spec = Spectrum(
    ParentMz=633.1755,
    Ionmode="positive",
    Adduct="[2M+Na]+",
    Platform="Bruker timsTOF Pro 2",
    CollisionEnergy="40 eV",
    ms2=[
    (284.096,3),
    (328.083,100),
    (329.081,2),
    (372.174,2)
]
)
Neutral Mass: 305.0933
Formula: C12H19NO6S
Fragments: 328.083 C12H19NNaO6S+
